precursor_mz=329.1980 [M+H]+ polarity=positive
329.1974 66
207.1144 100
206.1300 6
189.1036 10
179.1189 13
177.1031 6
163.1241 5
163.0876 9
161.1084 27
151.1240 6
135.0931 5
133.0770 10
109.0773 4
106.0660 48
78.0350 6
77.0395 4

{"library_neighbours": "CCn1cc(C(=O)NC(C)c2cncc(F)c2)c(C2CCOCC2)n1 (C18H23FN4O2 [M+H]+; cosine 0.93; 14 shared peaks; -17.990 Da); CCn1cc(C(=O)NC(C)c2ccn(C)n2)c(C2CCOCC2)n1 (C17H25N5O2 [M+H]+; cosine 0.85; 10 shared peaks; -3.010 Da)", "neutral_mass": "328.1899", "formula": "C18H24N4O2", "precursor_ion": "C18H25N4O2+", "smiles": "CCn1cc(C(=O)NC(C)c2cccnc2)c(C2CCOCC2)n1", "instrument": "Bruker timsTOF Pro 2", "collision_energy": "20/40/60 eV combined", "ccs": "178.8"}
